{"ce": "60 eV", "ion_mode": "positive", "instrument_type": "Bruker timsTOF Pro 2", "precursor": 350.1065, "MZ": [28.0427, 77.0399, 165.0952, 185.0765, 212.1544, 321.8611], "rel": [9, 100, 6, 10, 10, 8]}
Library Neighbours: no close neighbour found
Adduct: [M+H]+
Candidate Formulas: C14H20FNO6S (-0.9 ppm), C9H19Cl2F2N7O (-1.1 ppm), C17H19NO5S (+2.4 ppm); 86 CHNOPSFCl formulas within 10 ppm
Formula: C17H19NO5S
Fragments: 77.0399 C6H5+
Smiles: COc1cccc(S(=O)(=O)Nc2ccc(CC(C)C(=O)O)cc2)c1
